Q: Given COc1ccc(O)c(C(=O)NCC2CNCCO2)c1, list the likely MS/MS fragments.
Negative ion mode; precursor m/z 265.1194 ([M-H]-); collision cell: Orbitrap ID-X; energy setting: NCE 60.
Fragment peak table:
n|MZ|Intensity|Annotation
1|41.9981|313|CNO-
2|108.0213|936|C6H4O2-
3|109.0290|188|C6H5O2-
4|121.0291|296|C7H5O2-
5|147.0448|182|C9H7O2-
6|151.0270|269|C7H5NO3-
7|152.0349|180|C7H6NO3-
8|162.0190|169|C8H4NO3-
9|164.0348|158|C8H6NO3-
10|190.0505|157|C10H8NO3-
11|191.0583|943|C10H9NO3-
12|250.0955|999|C12H14N2O4-
